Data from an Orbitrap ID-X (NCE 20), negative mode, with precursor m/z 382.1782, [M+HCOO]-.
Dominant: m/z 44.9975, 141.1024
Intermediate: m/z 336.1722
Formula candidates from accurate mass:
C17H24FN3O3 (-0.5 ppm), C12H24F5N3O2 (+3.3 ppm), C10H21F2N9O2 (+4.1 ppm); 16 CHNOPSFCl formulas within 5 ppm
Anyone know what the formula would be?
C17H24FN3O3
Top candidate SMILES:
CCOc1ccc(CNC(=O)N2CCCC(C(=O)NC)C2)cc1F
